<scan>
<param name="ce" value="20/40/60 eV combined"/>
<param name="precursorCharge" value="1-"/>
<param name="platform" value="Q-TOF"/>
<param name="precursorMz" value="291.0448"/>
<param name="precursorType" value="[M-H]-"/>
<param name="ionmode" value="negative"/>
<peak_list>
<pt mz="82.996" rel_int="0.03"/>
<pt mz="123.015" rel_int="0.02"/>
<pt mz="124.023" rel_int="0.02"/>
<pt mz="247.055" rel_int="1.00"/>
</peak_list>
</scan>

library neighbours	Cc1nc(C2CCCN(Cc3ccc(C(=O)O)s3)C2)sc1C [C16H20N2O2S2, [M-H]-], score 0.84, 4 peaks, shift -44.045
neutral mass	292.0518
formula	C13H12N2O4S
smiles	O=C(O)c1csc(C2CCCN2C(=O)c2ccco2)n1
